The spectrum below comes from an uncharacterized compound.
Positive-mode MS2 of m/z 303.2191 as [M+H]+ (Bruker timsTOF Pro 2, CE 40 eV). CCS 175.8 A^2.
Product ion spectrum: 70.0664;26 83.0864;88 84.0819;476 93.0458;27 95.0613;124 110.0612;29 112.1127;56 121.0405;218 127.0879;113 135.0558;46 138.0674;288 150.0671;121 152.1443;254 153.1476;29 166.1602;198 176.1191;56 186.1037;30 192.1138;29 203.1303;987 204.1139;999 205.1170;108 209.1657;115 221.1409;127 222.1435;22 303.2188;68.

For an [M+H]+ ion, the uncharged species has mass 303.2191 - 1.0073 = 302.2118 Da.
Searched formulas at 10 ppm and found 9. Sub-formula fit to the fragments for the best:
C15H31N2O2P -1.6 ppm, 39%
C17H26N4O +3.8 ppm, 97%
C10H23FN10 +8.9 ppm, 73%
m/z 138.0674 fits C6H8N3O+ from C17H26N4O but has no sub-formula in C10H23FN10.
Fragment-based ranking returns C17H26N4O; error = +3.8 ppm, RDBE = 7.
MS2 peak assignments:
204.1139 C11H14N3O+, loss of C6H13N
203.1303 C11H15N4+, loss of C6H12O
166.1602 C11H20N+, loss of C6H7N3O
152.1443 C10H18N+, loss of C7H9N3O
138.0674 C6H8N3O+, loss of C11H19N
121.0405 C6H5N2O+, loss of C11H22N2
84.0819 C5H10N+, loss of C12H17N3O
Proposed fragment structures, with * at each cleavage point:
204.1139 *CCCC(*)CNC(=O)c1ccc(C)nn1
166.1602 *CC1CCCN1C1CCCCC1
152.1443 *C1CCCN1C1CCCCC1
138.0674 *NC(=O)c1ccc(C)nn1
Annotation: C1(CNC(=O)c2ccc(C)nn2)CCCN1C1CCCCC1, C17H26N4O
